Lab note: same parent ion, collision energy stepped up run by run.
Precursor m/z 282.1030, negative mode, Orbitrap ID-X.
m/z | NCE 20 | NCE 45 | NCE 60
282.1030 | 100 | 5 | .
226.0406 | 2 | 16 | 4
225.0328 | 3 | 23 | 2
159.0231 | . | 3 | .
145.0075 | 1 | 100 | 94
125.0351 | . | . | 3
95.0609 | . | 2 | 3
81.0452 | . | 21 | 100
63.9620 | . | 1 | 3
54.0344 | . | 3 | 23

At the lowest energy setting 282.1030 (C11H16N5O2S-) is the base peak; at the highest, 81.0452 (C4H5N2-) is.
Q: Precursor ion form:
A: [M-H]-
Q: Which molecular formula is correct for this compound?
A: C11H17N5O2S
Q: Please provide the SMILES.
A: Cn1nccc1S(=O)(=O)Nc1cnn(C(C)(C)C)c1
